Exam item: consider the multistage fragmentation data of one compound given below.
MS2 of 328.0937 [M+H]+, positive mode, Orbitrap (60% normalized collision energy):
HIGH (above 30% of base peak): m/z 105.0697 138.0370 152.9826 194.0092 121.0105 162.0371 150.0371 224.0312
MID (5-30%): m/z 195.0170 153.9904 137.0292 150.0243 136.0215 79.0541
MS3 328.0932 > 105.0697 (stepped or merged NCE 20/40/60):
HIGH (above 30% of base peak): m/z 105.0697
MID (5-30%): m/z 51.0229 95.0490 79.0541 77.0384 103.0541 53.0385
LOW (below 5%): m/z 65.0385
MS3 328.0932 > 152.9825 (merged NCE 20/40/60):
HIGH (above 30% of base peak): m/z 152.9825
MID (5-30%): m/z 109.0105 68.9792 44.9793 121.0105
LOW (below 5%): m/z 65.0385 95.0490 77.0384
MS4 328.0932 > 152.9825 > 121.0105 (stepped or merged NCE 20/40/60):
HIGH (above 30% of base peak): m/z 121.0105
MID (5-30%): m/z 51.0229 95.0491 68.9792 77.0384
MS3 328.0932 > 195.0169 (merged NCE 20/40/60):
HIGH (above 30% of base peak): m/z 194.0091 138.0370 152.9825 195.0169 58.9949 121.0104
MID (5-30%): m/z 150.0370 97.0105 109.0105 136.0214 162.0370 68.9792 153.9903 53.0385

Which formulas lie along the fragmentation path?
C17H18N3S2+ -(C9H9N3S2)-> C8H9+
1. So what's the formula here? C17H17N3S2
2. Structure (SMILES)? Cc1nc(C)c(-c2ccc(SCc3ccccc3C)nn2)s1
